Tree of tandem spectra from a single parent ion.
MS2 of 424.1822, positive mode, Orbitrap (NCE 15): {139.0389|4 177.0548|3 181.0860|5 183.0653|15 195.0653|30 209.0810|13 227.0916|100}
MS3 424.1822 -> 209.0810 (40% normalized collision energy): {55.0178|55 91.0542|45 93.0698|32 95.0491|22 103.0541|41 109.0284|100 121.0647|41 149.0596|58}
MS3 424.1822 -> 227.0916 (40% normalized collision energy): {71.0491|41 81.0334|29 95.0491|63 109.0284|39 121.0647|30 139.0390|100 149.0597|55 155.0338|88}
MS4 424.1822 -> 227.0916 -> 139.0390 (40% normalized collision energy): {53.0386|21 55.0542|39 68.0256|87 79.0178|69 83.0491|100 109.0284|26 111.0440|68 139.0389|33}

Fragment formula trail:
C17H30NO11+ -(C6H17NO7)-> C11H13O4+
C17H30NO11+ -(C6H15NO6)-> C11H15O5+ -(C4H8O2)-> C7H7O3+
ADDUCT: [M+NH4]+
FORMULA: C17H26O11
CLASS: Carbohydrates and carbohydrate conjugates
NAME: Morroniside
SMILES: OCC1OC(OC2OC=C(C(=O)OC)C3CC(O)OC(C)C23)C(O)C(O)C1O
REPORTED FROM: Lonicera tatarica, Lonicera japonica, Cornus officinalis and 5 more
